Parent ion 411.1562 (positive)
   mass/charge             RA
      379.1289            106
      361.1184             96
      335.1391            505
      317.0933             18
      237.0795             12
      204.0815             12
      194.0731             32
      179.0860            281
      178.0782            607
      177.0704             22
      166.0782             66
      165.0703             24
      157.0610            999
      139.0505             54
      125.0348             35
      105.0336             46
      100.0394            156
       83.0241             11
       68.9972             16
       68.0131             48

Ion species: [M+H]+
So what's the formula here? C22H22N2O6
Fragment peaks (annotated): 379.1289 C21H19N2O5+, 361.1184 C21H17N2O4+, 335.1391 C20H19N2O3+, 179.0860 C14H11+, 178.0782 C14H10+, 166.0782 C13H10+, 157.0610 C6H9N2O3+, 139.0505 C6H7N2O2+
Losses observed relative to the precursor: CH4O (methanol) to 379.1289
State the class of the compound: Benzenoids > Benzene and substituted derivatives > Diphenylmethanes
Top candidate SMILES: COc1cc(OC)nc(OC(C(=O)O)C(OC)(c2ccccc2)c2ccccc2)n1
Which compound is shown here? Darusentan
Which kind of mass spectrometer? Orbitrap ID-X
Energy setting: NCE 15/20/60 merged
